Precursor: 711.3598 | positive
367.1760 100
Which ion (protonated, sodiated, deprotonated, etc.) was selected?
[2M+Na]+
Elemental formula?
C18H24N4O3
Proposed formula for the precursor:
C36H48N8NaO6+
Instrument:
Bruker timsTOF Pro 2
Collision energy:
40 eV
CCS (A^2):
257.9
